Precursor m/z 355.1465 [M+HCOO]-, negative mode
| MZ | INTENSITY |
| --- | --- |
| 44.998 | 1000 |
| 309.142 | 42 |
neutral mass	310.1493
formula	C16H20F2N2O2
smiles	O=C(NCc1ccc2c(c1)COC2)NC1CCC(F)(F)CC1
instrument	Orbitrap ID-X
collision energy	20% (normalized)
